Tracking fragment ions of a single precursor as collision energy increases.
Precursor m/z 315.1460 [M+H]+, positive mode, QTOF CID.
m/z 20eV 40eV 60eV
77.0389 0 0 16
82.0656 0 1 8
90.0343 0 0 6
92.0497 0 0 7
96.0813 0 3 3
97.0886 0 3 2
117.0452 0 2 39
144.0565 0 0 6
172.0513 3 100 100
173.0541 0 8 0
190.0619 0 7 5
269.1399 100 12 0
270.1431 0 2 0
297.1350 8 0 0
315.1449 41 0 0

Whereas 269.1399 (C15H17N4O+) is the most intense fragment under gentle conditions, 172.0513 (C9H6N3O+) prevails under harsh ones.
Empirical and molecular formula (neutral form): C16H18N4O3. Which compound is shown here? 3-methyl-1-(1-phenyl-1H-1,2,4-triazole-3-carbonyl)piperidine-3-carboxylic acid. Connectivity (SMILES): CC1(C(=O)O)CCCN(C(=O)c2ncn(-c3ccccc3)n2)C1.
